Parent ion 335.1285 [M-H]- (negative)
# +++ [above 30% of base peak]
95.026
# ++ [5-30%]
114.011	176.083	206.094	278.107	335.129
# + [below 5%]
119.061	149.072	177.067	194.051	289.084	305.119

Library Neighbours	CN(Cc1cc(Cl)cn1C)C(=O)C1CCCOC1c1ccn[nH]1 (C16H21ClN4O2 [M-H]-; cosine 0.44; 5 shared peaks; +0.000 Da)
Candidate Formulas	C16H21ClN4O2 (+1.4 ppm), C19H25FS2 (-7.1 ppm), C13H21FN2O7 (+7.4 ppm), C11H23F3N2O4S (+8.1 ppm); 64 CHNOPSFCl formulas within 10 ppm
Formula	C16H21ClN4O2
Precursor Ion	C16H20ClN4O2-
Rdbe	8
Smiles	c1c(Cl)cc(CN(C)C(=O)C2CCCOC2c2cn[nH]c2)n1C
Instrument	Bruker timsTOF Pro 2
Collision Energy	40 eV
Ccs	180.2
